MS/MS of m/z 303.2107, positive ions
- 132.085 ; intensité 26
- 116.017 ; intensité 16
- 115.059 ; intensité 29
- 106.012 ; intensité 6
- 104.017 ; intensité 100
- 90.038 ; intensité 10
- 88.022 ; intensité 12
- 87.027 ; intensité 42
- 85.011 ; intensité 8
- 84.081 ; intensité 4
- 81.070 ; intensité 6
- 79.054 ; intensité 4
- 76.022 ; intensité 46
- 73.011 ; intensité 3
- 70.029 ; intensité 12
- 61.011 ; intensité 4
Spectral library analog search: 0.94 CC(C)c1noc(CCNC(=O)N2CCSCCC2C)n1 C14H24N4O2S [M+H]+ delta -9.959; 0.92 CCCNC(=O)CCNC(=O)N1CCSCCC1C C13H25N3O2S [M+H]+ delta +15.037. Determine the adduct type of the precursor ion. [M+H]+. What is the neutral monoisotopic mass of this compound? 302.2028. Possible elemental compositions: C23H26 (-0.1 ppm), C15H30N2O2S (+2.1 ppm), C10H25F3N6O (-2.5 ppm); 10 CHNOPSFCl formulas within 10 ppm. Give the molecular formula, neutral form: C15H30N2O2S. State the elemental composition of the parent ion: C15H31N2O2S+. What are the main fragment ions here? 132.085 C6H14NS+, 116.017 C4H6NOS+, 115.059 C6H11S+, 104.017 C3H6NOS+, 88.022 C3H6NS+, 87.027 C4H7S+, 76.022 C2H6NS+, 70.029 C3H4NO+. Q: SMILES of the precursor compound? O=C(NCCC(OCC)C(C)C)N1CCSCCC1C. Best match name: N-(3-ethoxy-4-methylpentyl)-5-methyl-1,4-thiazepane-4-carboxamide. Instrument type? Bruker timsTOF Pro 2. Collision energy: 60 eV. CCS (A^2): 172.2.
